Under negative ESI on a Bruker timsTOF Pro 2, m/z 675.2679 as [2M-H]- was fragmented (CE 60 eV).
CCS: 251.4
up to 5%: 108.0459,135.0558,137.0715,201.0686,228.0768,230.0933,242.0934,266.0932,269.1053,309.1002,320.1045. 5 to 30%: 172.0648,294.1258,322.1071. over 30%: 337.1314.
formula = C18H18N4O3
fragments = 337.1314 C18H17N4O3-
smiles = n1(C2CC2)c(=O)[nH]c2cc(C(=O)N(C)Cc3cccc(=O)[nH]3)ccc21
